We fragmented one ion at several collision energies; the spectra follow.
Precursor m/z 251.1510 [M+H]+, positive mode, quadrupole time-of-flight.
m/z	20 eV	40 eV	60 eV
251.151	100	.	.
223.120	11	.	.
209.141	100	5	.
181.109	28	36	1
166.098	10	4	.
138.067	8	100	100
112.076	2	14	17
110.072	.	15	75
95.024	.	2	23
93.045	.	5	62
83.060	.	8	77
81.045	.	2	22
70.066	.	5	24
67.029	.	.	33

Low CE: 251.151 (C12H19N4O2+) most intense. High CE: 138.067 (C6H8N3O+) most intense.
fragments: 223.120 C10H15N4O2+; 209.141 C10H17N4O+; 181.109 C8H13N4O+; 138.067 C6H8N3O+; 112.076 C6H10NO+; 110.072 C5H8N3+; 95.024 C4H3N2O+; 93.045 C5H5N2+
formula: C12H18N4O2
smiles: CCOc1cncc(N2CCN(C(C)=O)CC2)n1
